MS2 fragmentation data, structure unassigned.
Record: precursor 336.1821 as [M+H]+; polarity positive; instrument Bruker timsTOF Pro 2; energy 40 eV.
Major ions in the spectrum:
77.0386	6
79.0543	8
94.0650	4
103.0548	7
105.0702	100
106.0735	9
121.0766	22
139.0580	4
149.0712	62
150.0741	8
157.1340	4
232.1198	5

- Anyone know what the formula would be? C19H21N5O
- What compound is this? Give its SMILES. CC(c1ccccc1)n1cc(NC(=O)c2cn(C)nc2C2CC2)cn1
